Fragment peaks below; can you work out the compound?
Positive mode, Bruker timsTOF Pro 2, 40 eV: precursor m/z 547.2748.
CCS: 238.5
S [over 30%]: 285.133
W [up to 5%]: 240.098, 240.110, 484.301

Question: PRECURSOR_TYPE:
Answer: [2M+Na]+
Question: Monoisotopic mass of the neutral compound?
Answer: 262.1430
Question: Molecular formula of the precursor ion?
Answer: C26H36N8NaO4+
Question: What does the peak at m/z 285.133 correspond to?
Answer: C13H18N4NaO2+
Question: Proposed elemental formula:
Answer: C13H18N4O2
Question: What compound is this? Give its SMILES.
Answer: C(#C)CC(NC(=O)c1cc(CC(C)C)n[nH]1)C(N)=O
